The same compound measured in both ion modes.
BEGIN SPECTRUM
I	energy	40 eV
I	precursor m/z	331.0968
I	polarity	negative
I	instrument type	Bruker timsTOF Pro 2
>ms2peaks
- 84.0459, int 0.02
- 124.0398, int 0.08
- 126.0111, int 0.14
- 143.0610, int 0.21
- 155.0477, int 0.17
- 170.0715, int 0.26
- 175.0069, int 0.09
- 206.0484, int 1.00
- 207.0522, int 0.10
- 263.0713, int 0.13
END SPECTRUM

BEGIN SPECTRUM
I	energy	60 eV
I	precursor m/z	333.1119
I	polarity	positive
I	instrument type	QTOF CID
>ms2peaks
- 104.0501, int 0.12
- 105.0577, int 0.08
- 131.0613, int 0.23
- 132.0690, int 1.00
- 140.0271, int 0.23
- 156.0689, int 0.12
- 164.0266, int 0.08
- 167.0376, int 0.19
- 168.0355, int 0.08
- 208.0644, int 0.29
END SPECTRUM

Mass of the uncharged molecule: 332.1041 from 331.0968 as [M-H]-, 332.1046 from 333.1119 as [M+H]+.
1. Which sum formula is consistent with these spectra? C16H17ClN4O2
2. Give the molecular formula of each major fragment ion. from the [M+H]+ precursor, 208.0644 C10H11ClN3+, 156.0689 C10H8N2+
3. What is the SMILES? C1CC1C(=O)NCC(=O)Nc1cc(C)nn1-c1cccc(Cl)c1
